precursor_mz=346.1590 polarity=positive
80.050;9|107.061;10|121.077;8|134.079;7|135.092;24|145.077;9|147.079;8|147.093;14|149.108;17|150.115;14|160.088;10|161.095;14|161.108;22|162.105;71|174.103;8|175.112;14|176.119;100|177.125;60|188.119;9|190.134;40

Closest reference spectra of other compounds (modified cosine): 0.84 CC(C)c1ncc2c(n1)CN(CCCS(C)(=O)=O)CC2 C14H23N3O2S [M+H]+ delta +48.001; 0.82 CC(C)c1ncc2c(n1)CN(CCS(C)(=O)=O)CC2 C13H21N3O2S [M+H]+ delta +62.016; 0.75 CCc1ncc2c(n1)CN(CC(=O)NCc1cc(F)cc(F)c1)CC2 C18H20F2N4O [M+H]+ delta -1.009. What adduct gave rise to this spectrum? [M+H]+. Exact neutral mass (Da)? 345.1511. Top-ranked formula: C18H23N3O2S. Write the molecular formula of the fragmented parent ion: C18H24N3O2S+. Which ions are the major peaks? 190.134 C11H16N3+; 176.119 C10H14N3+; 161.108 C10H13N2+; 160.088 C9H10N3+; 150.115 C9H14N2+; 149.108 C9H13N2+; 147.093 C9H11N2+; 135.092 C8H11N2+. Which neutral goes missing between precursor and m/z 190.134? C7H8O2S. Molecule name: 7-[2-(benzenesulfonyl)ethyl]-2-(propan-2-yl)-5H,6H,7H,8H-pyrido[3,4-d]pyrimidine. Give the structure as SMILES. CC(C)c1ncc2c(n1)CN(CCS(=O)(=O)c1ccccc1)CC2. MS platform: Bruker timsTOF Pro 2. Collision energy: 60 eV. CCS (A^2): 186.0.
